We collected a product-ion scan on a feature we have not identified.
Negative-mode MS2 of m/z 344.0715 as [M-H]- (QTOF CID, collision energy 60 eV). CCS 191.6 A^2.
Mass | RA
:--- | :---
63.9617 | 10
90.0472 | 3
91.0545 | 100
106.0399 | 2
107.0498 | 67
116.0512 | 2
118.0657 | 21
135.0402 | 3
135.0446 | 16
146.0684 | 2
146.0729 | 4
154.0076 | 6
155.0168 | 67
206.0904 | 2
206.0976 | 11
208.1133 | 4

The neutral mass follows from [M-H]- as 344.0715 + 1.0073 = 345.0788 Da.
Neutral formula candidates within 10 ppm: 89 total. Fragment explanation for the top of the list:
C16H15N3O4S +1.3 ppm, 100%
C13H16FN3O5S -2.0 ppm, 100%
C14H20NO5PS -3.5 ppm, 99%
Tie-break: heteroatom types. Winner C16H15N3O4S (+1.3 ppm, RDBE 11); runner-up C13H16FN3O5S needs more element kinds.
Interpreting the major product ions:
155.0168 C7H7O2S-, loss of C9H7N3O2
135.0446 C8H7O2-, loss of C8H7N3O2S
107.0498 C7H7O-, loss of C9H7N3O3S
91.0545 C7H7-, loss of C9H7N3O4S
63.9617 O2S-, loss of C16H14N3O2
Parts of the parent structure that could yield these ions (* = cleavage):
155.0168 *c1ccc(S(*)(=O)=O)cc1C
135.0446 *c1ccc(C(=O)O)c(C)c1
91.0545 *c1ccc(*)c(C)c1
It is 2-methyl-4-[(3-methyl-1H-indazol-6-yl)sulfamoyl]benzoic acid, C16H15N3O4S; SMILES string Cc1cc(S(=O)(=O)Nc2ccc3c(C)n[nH]c3c2)ccc1C(=O)O.
